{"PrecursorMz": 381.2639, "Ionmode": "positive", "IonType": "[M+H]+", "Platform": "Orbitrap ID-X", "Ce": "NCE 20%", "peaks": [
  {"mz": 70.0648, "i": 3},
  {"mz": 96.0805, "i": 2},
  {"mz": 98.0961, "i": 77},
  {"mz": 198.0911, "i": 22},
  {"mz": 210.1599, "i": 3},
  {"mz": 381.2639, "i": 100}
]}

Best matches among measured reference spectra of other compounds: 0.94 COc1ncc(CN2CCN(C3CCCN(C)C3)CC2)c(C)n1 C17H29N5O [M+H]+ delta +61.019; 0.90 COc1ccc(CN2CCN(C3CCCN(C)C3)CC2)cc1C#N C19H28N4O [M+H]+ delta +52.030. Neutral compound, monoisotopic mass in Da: 380.2576. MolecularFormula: C23H32N4O. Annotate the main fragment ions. 198.0911 C13H12NO+, 98.0961 C6H12N+, 70.0648 C4H8N+. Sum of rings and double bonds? 10. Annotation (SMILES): Cc1ccc(-c2cc(C(=O)N3CCN(C4CCN(C)CC4)CC3)n(C)c2)cc1. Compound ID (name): 1-[1-METHYL-4-(4-METHYLPHENYL)-1H-PYRROLE-2-CARBONYL]-4-(1-METHYLPIPERIDIN-4-YL)PIPERAZINE.
